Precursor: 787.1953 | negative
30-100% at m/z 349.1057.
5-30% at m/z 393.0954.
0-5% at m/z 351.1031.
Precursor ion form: [2M-H]-. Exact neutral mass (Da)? 394.1021. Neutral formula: C18H22N2O4S2. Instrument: Bruker timsTOF Pro 2. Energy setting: 40 eV. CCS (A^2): 258.0.
